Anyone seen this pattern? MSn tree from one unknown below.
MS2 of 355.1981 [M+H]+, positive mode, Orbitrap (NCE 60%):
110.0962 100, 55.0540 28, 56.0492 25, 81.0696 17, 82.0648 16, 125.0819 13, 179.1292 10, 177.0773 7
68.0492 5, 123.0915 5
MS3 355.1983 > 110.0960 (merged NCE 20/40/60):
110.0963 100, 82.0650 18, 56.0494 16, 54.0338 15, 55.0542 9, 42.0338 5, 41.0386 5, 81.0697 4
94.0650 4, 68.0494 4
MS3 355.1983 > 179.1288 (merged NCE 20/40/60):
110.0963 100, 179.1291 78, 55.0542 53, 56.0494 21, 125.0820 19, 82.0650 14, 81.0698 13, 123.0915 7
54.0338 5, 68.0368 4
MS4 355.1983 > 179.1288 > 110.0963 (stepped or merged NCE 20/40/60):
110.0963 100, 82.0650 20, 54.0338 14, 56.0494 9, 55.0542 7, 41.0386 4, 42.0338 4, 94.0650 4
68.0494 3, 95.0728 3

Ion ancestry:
C17H23N8O+ -(C10H11N7O)-> C7H12N+
C17H23N8O+ -(C8H8N4O)-> C9H15N4+ -(C2H3N3)-> C7H12N+
FORMULA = C17H22N8O
SMILES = Cn1cc(-c2cnc(OC3CCN(CCn4nccn4)CC3)nc2)cn1
